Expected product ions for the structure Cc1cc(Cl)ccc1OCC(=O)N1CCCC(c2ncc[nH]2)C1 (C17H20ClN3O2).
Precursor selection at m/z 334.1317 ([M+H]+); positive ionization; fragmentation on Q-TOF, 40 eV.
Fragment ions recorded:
# above 30% of base peak
150.1028, 121.0765
# 5-30%
95.0608, 192.1133, 135.0921
# below 5%
109.0765, 82.0531, 178.0979
CCS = 173.8
